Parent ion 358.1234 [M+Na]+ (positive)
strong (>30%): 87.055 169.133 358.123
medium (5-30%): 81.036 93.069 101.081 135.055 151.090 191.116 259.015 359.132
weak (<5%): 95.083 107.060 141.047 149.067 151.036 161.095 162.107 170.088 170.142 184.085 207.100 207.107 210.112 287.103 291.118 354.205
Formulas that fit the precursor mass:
C13H17N7O4 (-0.1 ppm), C13H22F5NOS (-0.1 ppm), C15H20F3NO4 (-0.8 ppm), C13H25N3O3S2 (+1.3 ppm), C10H23F2N3O5S (+4.6 ppm); 51 CHNOPSFCl formulas within 10 ppm
Molecular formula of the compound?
C13H25N3O3S2
Precursor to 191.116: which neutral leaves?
C4H9NO2S2
Structural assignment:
O=C(NCCS(=O)(=O)N1CCSCC1)NC1CCCCC1
Which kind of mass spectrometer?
Bruker timsTOF Pro 2
Energy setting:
40 eV
CCS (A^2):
189.8
